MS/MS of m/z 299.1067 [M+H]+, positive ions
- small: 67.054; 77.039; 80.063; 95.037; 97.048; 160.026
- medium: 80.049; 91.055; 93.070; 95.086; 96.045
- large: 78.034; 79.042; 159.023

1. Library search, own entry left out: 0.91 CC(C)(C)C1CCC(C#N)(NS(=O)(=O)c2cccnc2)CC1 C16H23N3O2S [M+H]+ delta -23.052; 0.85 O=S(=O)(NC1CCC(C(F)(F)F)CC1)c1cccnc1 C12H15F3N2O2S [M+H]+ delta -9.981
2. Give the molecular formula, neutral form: C13H18N2O4S
3. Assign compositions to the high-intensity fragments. 95.086 C7H11+, 93.070 C7H9+, 91.055 C7H7+, 80.049 C5H6N+, 79.042 C5H5N+, 78.034 C5H4N+, 77.039 C6H5+
4. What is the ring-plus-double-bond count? 6
5. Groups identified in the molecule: carboxylic acid; sulfonamide; pyridine
6. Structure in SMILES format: O=C(O)C1CCC(CNS(=O)(=O)c2cccnc2)CC1
7. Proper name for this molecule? (1r,4r)-4-[(pyridine-3-sulfonamido)methyl]cyclohexane-1-carboxylic acid
8. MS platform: Bruker timsTOF Pro 2
9. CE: 60 eV
10. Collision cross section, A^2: 164.0
